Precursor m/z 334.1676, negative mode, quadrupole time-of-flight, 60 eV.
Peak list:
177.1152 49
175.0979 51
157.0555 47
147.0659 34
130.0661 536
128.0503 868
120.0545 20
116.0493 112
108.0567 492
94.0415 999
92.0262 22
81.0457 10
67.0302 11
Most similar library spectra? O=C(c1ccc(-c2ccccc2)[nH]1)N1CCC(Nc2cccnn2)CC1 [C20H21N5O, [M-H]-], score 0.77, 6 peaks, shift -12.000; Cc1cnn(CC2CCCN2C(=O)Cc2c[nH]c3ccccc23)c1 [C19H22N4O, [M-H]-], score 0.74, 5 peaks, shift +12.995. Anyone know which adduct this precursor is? [M-H]-. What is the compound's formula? C19H21N5O. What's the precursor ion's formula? C19H20N5O-. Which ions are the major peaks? 177.1152 C9H13N4-, 175.0979 C9H11N4-, 147.0659 C7H7N4-, 130.0661 C9H8N-, 128.0503 C9H6N-, 116.0493 C8H6N-, 108.0567 C5H6N3-, 94.0415 C4H4N3-. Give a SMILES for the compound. N1(c2ncccn2)CCCC(NC(=O)Cc2c[nH]c3ccccc23)C1.
